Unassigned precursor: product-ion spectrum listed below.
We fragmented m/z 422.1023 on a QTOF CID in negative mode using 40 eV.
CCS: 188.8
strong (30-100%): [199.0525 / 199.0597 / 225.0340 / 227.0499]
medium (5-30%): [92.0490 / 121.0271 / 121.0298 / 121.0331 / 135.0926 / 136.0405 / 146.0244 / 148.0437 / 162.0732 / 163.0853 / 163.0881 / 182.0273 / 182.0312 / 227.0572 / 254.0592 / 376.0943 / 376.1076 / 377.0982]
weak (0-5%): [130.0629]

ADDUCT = [M+HCOO]-
FORMULA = C17H19N3O5S
GROUPS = sulfonamide, urea, benzene ring
NAME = 3-[(1,3-dioxaindan-5-yl)methyl]-1-[1-(3-sulfamoylphenyl)ethyl]urea
SMILES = CC(NC(=O)NCc1ccc2c(c1)OCO2)c1cccc(S(N)(=O)=O)c1
